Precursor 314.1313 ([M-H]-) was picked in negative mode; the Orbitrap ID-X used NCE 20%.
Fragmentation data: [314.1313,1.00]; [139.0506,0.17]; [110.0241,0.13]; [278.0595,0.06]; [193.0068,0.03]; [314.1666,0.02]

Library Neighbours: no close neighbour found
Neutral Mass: 315.1394
Candidate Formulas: C10H26N3O4PS (+1.3 ppm), C19H22ClNO (-1.3 ppm), C14H19F2N3O3 (-2.8 ppm); 19 CHNOPSFCl formulas within 5 ppm
Formula: C14H19F2N3O3
Fragments: 139.0506 C6H7N2O2-; 110.0241 C5H4NO2-
Smiles: O=C1NC(=O)C2CN(C(=O)NCC3CCCCC3(F)F)CC12
